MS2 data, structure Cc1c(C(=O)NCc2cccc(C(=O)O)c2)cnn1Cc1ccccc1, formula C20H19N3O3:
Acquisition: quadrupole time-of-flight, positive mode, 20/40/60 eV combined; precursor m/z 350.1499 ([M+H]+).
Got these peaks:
STRONG (> 30 %)	91.055 [C7H7+]
MEDIUM (5–30 %)	350.150 [C20H20N3O3+]	173.108 [C11H13N2+]	332.140 [C20H18N3O2+]	135.045 [C8H7O2+]	199.087 [C12H11N2O+]
WEAK (≤ 5 %)	242.118	109.040 [C5H5N2O+]
